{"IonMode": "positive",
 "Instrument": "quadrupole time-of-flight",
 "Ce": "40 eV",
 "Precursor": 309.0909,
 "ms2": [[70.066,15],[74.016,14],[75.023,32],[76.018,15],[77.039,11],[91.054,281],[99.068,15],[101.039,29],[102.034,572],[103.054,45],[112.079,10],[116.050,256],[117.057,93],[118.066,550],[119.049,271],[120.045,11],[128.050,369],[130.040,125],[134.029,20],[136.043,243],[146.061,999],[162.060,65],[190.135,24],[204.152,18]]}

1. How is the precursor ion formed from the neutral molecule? [M+H]+
2. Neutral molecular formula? C14H16N2O4S
3. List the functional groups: amide; nitrile; benzene ring
4. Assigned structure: C1CS(=O)(=O)CCN1C(=O)C(C)Oc1ccc(C#N)cc1
